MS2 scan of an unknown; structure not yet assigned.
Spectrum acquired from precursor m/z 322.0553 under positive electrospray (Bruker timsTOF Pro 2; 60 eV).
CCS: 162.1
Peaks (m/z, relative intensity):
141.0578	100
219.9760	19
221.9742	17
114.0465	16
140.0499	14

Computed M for [M+H]+: 322.0553 - 1.0073 = 321.0480
Elemental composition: C14H16BrN3O, +1.1 ppm, RDBE 8.
MS2 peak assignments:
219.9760 C10H7BrN+, loss of C4H10N2O
141.0578 C10H7N+, loss of C4H10BrN2O
140.0499 C10H6N+, loss of C4H11BrN2O
Substructures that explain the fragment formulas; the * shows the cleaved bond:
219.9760 *Cc1cc(Br)cc2cccnc12
141.0578 *Cc1cc(*)cc2cccnc12
140.0499 *Cc1cc(*)cc2cccnc12
We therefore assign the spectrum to CNC(=O)CN(C)Cc1cc(Br)cc2cccnc12, a compound of formula C14H16BrN3O.
